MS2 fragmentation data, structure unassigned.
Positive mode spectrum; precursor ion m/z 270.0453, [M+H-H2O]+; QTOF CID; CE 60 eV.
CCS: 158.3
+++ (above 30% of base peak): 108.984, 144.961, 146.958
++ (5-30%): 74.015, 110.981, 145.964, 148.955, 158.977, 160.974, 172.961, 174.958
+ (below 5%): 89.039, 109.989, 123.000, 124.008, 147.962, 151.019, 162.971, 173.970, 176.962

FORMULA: C13H15Cl2NO2
SMILES: O=C(CCCOc1ccc(Cl)cc1Cl)NC1CC1
NAME: N-cyclopropyl-4-(2,4-dichlorophenoxy)butanamide
